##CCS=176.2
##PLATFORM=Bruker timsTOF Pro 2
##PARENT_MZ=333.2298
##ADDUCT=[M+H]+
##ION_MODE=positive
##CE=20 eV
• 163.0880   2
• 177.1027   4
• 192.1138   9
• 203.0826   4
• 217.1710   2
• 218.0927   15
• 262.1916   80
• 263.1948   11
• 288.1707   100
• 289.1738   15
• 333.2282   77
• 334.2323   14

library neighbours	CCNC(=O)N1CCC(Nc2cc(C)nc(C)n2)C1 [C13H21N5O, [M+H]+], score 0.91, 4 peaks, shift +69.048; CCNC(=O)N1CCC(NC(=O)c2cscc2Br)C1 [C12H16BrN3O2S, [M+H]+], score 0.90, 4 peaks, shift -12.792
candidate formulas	C15H29FN4O3 (+0.5 ppm), C18H28N4O2 (+3.9 ppm), C23H28N2 (-8.2 ppm); 14 CHNOPSFCl formulas within 10 ppm
formula	C18H28N4O2
fragments	288.1707 C16H22N3O2+; 262.1916 C15H24N3O+; 218.0927 C11H12N3O2+
groups	amide; imide; tertiary amine; aniline nitrogen; urea; benzene ring
name	3-ethyl-1-(2-{[2-(3-methylbutan-2-yl)-2,3-dihydro-1H-isoindol-4-yl]amino}acetyl)urea
smiles	CC(C(C)C)N1Cc2cccc(NCC(=O)NC(=O)NCC)c2C1
